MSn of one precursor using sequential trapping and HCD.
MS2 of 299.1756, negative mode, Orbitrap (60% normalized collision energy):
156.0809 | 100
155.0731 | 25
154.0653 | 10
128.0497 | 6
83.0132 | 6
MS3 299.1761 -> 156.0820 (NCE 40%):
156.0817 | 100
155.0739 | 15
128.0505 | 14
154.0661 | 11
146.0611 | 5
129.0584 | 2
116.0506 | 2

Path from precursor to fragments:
C18H23N2O2- -(C7H13NO2)-> C11H10N-
1. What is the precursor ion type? [M-H]-
2. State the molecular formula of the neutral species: C18H24N2O2
3. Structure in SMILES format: CC(C)OCCCN1C(=O)CCC1c1c[nH]c2ccccc12
